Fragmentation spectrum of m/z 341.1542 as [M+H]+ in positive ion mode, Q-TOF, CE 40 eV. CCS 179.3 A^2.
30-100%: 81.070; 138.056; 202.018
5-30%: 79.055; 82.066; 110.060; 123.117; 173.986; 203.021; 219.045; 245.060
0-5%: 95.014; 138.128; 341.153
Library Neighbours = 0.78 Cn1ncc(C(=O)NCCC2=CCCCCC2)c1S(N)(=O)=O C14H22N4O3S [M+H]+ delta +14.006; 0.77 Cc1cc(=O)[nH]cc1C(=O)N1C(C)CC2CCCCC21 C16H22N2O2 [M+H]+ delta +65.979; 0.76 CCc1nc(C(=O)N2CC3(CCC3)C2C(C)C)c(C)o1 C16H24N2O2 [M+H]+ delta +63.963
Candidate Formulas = C16H24N2O4S (+3.7 ppm), C9H19ClF2N10 (+5.4 ppm), C13H28N2O4S2 (-6.2 ppm), C11H22F2N6O2S (-7.0 ppm), C12H26FN4O2PS (-8.5 ppm); 57 CHNOPSFCl formulas within 10 ppm
Formula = C16H24N2O4S
Smiles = CC1CC2CCCCC2N1C(=O)c1ccc(S(=O)(=O)N(C)C)o1
